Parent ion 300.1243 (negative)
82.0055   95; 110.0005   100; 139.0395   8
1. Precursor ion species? [M-H]-
2. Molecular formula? C17H19NO4
3. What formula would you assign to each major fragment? 139.0395 C7H7O3-, 110.0005 C5H2O3-, 82.0055 C4H2O2-
4. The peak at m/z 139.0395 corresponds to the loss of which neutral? C10H11NO
5. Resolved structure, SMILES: CCOc1coc(C(=O)NCCCc2ccccc2)cc1=O
6. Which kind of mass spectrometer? Orbitrap ID-X
7. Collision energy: 60% (normalized)
